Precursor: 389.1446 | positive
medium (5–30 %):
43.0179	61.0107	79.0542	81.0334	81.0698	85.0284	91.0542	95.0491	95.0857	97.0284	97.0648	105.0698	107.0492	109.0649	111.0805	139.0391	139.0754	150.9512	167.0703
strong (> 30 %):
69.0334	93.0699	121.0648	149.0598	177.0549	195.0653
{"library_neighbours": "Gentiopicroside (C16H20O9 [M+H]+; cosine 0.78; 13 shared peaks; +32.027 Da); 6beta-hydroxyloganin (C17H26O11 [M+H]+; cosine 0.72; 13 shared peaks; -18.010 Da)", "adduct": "[M+H]+", "neutral_mass": "388.1369", "formula": "C17H24O10", "fragments": "177.0549 C10H9O3+, 149.0598 C9H9O2+, 69.0334 C4H5O+", "class": "Prenol lipids / Terpene glycosides", "np_class": "Terpenoids > Monoterpenoids", "groups": "ester; ketone; alcohol; methoxy; glycoside", "smiles": "COC(=O)C1=COC(OC2OC(CO)C(O)C(O)C2O)C2C(C)CC(=O)C12", "name": "Verbenalin", "main_genus": "Verbena", "instrument": "Orbitrap ID-X", "collision_energy": "NCE 60%"}
